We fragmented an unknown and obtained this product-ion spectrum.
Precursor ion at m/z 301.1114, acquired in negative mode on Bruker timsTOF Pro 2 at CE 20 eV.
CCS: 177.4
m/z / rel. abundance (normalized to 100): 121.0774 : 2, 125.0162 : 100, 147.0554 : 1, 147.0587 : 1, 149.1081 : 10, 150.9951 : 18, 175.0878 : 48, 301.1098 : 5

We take [M-H]-, so the intact neutral weighs 301.1114 + 1.0073 = 302.1187 Da.
42 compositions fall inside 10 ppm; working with C17H19ClN2O (+0.3 ppm; RDBE 9).
Candidate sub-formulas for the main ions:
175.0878 C10H11N2O-, loss of C7H7Cl
150.9951 C8H4ClO-, loss of C9H14N2
149.1081 C9H13N2-, loss of C8H5ClO
125.0162 C7H6Cl-, loss of C10H12N2O
Fragment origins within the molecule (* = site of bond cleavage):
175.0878 *C(=O)Nc1ccc(C)cc1NCC
150.9951 *C(=O)Cc1ccc(Cl)cc1
149.1081 *Nc1ccc(C)cc1NCC
125.0162 *Cc1ccc(Cl)cc1
Pretty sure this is CCNc1cc(C)ccc1NC(=O)Cc1ccc(Cl)cc1 - formula checks out as C17H19ClN2O.
